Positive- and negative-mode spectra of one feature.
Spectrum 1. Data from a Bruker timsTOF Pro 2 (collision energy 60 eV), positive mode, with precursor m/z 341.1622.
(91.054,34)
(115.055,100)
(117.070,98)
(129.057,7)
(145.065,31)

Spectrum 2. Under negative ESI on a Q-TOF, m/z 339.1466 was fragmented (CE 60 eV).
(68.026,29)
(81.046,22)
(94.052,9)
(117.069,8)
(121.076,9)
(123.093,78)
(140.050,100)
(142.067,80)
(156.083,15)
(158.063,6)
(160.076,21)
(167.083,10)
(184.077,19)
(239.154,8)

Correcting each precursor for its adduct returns 340.1549 from 341.1622 as [M+H]+, 340.1539 from 339.1466 as [M-H]-.
Formula: C18H20N4O3
Fragments: from the [M+H]+ precursor, 145.065 C10H9O+, 129.057 C9H7N+, 117.070 C9H9+, 115.055 C9H7+, 91.054 C7H7+
Smiles: O=C(NC1CC(C(=O)O)CC1n1ccnn1)c1cccc2c1CCC2
Name: (3R,4S)-3-(2,3-dihydro-1H-indene-4-amido)-4-(1H-1,2,3-triazol-1-yl)cyclopentane-1-carboxylic acid
